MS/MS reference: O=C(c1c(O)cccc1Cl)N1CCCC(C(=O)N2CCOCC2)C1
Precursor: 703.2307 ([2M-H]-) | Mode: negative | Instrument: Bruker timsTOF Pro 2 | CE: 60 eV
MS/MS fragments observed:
HIGH (above 30% of base peak):
351.111 [C17H20ClN2O4-]
MID (5-30%):
126.995 [C6H4ClO-]; 128.000; 170.001 [C7H5ClNO2-]
LOW (below 5%):
127.006
Collision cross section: 249.3
